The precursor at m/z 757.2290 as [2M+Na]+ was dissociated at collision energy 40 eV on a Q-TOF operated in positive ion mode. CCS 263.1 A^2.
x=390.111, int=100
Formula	C16H21N3O5S
